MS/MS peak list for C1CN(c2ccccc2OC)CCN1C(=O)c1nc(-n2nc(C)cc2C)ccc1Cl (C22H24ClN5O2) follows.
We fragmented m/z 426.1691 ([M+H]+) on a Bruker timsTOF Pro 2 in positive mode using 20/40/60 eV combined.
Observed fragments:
m/z (Th) & RelativeIntensity & annotation \\
120.0451 & 69 & C7H6NO+ \\
150.0923 & 112 & C9H12NO+ \\
170.0719 & 95 & C10H8N3+ \\
171.0798 & 999 &  \\
206.0486 & 359 & C10H9ClN3+ \\
233.0590 & 108 & C11H10ClN4+ \\
234.0475 & 75 &  \\
277.0853 & 203 & C13H14ClN4O+ \\
303.1012 & 226 & C15H16ClN4O+ \\
383.1275 & 163 & C20H20ClN4O2+ \\
426.1707 & 987 & C22H25ClN5O2+ \\
CCS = 192.0
